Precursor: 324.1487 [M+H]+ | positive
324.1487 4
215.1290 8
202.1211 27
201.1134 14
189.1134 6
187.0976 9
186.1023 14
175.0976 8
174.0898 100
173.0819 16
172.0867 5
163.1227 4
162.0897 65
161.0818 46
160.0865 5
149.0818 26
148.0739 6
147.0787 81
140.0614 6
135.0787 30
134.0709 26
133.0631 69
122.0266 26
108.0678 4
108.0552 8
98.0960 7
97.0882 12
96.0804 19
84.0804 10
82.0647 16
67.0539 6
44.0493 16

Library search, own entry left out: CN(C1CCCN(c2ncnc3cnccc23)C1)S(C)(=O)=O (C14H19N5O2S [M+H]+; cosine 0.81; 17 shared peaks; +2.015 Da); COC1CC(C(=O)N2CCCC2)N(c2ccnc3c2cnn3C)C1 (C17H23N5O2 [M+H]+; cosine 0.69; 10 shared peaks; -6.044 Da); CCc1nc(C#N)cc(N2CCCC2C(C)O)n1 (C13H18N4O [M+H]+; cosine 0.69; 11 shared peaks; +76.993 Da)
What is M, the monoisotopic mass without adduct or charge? 323.1416
Formula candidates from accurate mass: C14H21N5O2S (-0.5 ppm), C13H23ClFN3O3 (+0.7 ppm), C22H17N3 (-2.6 ppm); 17 CHNOPSFCl formulas within 5 ppm
Which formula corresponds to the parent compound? C14H21N5O2S
What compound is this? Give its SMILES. Cc1cc(N2CCCC(N(C)S(C)(=O)=O)C2)n2nccc2n1
Instrument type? Orbitrap ID-X
Energy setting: 60% (normalized)
